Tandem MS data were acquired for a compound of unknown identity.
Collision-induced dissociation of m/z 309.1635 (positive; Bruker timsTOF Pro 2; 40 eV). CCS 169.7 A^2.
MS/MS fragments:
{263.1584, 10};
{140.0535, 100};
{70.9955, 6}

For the [M+H]+ case the neutral comes to 309.1635 - 1.0073 = 308.1562 Da.
Taking C16H24N2O2S from the 28 candidates at 10 ppm (+1.2 ppm error, RDBE 6).
Top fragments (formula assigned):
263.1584 C15H23N2S+, loss of formic acid (or H2O + CO) (CH2O2)
140.0535 C7H10NS+, loss of C9H15NO2
Candidate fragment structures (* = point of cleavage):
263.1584 *C1CC2CCCCC2N1Cc1csc(C(C)C)n1
140.0535 *Cc1csc(C(C)C)n1
Note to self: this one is CC(C)c1nc(CN2C(C(=O)O)CC3CCCCC32)cs1, C16H24N2O2S.
